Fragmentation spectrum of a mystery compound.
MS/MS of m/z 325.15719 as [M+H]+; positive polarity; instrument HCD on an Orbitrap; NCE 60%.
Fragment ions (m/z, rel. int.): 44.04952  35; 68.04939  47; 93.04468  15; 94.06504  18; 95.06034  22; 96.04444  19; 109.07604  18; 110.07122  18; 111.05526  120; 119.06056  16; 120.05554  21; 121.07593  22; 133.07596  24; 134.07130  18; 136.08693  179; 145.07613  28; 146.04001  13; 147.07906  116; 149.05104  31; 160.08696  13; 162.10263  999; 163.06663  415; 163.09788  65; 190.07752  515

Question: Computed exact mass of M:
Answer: 324.1499
Question: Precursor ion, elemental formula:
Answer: C17H18FN6+
Question: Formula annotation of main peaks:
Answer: 190.07752 C10H9FN3+; 162.10263 C9H12N3+; 136.08693 C7H10N3+
Question: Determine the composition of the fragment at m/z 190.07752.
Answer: C10H9FN3+
Question: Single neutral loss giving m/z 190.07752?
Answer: C7H9N3
Question: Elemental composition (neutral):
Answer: C17H17FN6
Question: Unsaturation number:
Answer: 12
Question: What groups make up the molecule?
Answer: benzene ring; piperazine; pyrimidine; aryl fluoride
Question: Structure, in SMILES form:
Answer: Cc1ccnc(N2CCN(c3ncnc4cc(F)ccc34)CC2)n1
